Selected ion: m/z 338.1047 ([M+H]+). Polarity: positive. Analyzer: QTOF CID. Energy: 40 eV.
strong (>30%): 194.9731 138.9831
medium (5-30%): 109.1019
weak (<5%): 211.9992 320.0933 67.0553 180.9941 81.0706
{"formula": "C14H18F3NO3S", "groups": "amide; alcohol; thioether; furan; trifluoromethyl", "smiles": "CC1(C)CC(O)CCN(C(=O)c2ccc(SC(F)(F)F)o2)C1"}
